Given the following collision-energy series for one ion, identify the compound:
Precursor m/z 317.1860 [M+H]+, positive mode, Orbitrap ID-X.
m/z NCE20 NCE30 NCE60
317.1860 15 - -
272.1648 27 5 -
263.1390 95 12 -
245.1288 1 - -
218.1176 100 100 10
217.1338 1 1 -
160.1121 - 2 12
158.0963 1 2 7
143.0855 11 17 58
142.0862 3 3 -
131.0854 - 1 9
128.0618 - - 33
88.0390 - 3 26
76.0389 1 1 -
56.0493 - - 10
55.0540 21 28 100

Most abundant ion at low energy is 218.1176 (C13H16NO2+); at high energy it is 55.0540 (C4H7+).
Question: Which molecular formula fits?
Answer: C18H24N2O3
Question: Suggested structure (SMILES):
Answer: NC(=O)C1(c2ccccc2)CCN(C(=O)COCC2CC2)CC1
Question: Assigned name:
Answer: 1-[2-(cyclopropylmethoxy)acetyl]-4-phenylpiperidine-4-carboxamide
